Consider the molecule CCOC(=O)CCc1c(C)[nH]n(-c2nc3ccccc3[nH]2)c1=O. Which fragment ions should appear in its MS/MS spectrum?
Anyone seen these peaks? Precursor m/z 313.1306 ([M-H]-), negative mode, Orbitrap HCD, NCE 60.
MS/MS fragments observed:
41.003 (100), 144.056 (29), 156.056 (41), 158.035 (36), 172.051 (53), 209.046 (21), 213.077 (49), 225.077 (44)
